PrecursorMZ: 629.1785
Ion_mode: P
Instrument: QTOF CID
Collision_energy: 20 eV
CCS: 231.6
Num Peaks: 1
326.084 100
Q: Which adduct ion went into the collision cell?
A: [2M+Na]+
Q: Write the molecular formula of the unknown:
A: C13H18FNO4S
Q: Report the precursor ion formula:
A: C26H36F2N2NaO8S2+
